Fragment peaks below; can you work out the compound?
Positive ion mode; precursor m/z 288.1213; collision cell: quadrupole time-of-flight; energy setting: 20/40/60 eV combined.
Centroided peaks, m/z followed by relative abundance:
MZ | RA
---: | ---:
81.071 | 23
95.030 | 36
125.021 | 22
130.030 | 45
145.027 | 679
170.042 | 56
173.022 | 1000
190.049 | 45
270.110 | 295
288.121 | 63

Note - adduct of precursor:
[M+H]+
Monoisotopic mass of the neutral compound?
287.1133
Formula, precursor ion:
C14H17F3NO2+
Major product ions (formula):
270.110 C14H15F3NO+, 190.049 C8H7F3NO+, 173.022 C8H4F3O+, 145.027 C7H4F3+
Deduce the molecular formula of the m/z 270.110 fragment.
C14H15F3NO+
Which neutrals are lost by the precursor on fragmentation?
H2O (water) to 270.110
What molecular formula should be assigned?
C14H16F3NO2
How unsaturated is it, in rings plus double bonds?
6
Substructure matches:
amide, alcohol, benzene ring, trifluoromethyl
Structure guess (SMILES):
O=C(NC1CCCCC1O)c1ccccc1C(F)(F)F
